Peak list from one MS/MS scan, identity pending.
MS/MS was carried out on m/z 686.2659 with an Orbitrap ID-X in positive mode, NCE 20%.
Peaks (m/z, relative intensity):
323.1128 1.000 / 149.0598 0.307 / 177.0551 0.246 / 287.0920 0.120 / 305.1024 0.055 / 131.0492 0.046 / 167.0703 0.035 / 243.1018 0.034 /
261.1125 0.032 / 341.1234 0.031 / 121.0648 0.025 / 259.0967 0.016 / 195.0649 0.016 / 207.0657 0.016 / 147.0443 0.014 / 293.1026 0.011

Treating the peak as [M+NH4]+ leaves a neutral of 686.2659 - 18.0338 = 668.2321 Da.
Formula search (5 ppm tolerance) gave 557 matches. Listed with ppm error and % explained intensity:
C33H34F6N2O6 0.0 ppm, 100%
C27H37ClN8O10 -0.1 ppm, 100%
C26H37N8O11P +0.2 ppm, 100%
C34H43Cl2FO8 +0.3 ppm, 100%
C31H40O16 +0.7 ppm, 100%
Tied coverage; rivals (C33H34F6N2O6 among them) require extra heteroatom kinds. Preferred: C31H40O16, +0.7 ppm, RDBE 12.
Fragment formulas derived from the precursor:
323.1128 C16H19O7+, loss of C15H25NO9
305.1024 C16H17O6+, loss of C15H27NO10
287.0920 C16H15O5+, loss of C15H29NO11
261.1125 C15H17O4+, loss of C16H27NO12
243.1018 C15H15O3+, loss of C16H29NO13
177.0551 C10H9O3+, loss of C21H35NO13
167.0703 C9H11O3+, loss of C22H33NO13
149.0598 C9H9O2+, loss of C22H35NO14
131.0492 C9H7O+, loss of C22H37NO15
Structural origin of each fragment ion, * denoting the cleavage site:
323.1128 *C1OC(C)C(OC(=O)C=Cc2ccc(OC)c(O)c2)C(O)C1O
177.0551 *C(=O)C=Cc1ccc(OC)c(O)c1
149.0598 *C=Cc1ccc(OC)c(O)c1
131.0492 *C=Cc1ccc(OC)c(*)c1
Annotated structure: Scropheanoside I (C31H40O16), C(O)C1=CC(OC2OC(C)C(OC(=O)C=Cc3ccc(OC)c(O)c3)C(O)C2O)C2C=COC(OC3OC(CO)C(O)C(O)C3O)C12
